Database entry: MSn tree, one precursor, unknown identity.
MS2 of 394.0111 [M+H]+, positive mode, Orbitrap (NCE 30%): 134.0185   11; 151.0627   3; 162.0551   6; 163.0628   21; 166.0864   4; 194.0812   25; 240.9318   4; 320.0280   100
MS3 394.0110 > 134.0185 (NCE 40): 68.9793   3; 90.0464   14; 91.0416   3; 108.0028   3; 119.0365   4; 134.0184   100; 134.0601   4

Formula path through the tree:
C17H17BrNO3S+ -(C9H11BrNO3)-> C8H6S+
Molecular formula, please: C17H16BrNO3S. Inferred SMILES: COc1ccc(N2C(=O)CSC2c2cccc(Br)c2)c(OC)c1.
